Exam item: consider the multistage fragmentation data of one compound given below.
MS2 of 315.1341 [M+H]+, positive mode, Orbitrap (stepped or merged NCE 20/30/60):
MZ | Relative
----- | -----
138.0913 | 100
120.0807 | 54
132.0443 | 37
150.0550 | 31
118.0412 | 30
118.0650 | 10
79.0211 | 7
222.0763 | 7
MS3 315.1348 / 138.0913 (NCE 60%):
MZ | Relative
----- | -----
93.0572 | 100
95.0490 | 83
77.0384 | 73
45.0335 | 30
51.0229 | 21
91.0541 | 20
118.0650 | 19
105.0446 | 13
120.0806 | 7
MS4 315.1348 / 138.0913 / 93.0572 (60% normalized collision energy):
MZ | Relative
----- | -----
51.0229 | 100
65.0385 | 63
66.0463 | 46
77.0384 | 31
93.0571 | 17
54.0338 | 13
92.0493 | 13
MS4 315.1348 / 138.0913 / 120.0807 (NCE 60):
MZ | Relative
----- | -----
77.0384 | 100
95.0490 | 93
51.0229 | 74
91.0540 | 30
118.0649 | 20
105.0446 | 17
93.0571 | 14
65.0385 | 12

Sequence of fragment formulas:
C17H19N2O4+, minus C9H7NO3 gives C8H12NO+, minus C2H5O gives C6H7N+
C17H19N2O4+, minus C9H7NO3 gives C8H12NO+, minus H2O gives C8H10N+
formula: C17H18N2O4
smiles: O=C(NO)c1ccc(CC(=O)N(CCO)c2ccccc2)cc1
name: HPOB
